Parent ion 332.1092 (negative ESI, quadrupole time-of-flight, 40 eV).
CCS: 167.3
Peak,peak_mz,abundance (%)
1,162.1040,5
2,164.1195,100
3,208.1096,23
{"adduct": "[M-H]-", "neutral_mass": "333.1159", "formula": "C13H20FN3O4S", "precursor_ion": "C13H19FN3O4S-", "fragments": "208.1096 C10H14N3O2-; 164.1195 C9H14N3-; 162.1040 C9H12N3-", "smiles": "Cc1nc(C2CCCN(S(=O)(=O)CCCF)C2)[nH]c1C(=O)O"}
